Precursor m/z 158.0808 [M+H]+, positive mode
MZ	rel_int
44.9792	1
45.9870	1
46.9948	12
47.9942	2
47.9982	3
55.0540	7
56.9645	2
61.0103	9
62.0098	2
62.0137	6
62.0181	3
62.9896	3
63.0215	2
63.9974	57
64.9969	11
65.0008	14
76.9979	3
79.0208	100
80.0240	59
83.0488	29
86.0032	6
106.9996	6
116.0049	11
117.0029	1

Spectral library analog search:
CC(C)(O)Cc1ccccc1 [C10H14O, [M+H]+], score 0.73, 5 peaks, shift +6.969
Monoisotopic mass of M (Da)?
157.0739
What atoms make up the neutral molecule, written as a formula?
C7H11NO3
Annotate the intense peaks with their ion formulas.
83.0488 C5H7O+; 55.0540 C4H7+
Can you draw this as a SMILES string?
C(NC(=O)C1CC1C)C(=O)O
MS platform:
Orbitrap ID-X
Which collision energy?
merged NCE 15/20/60
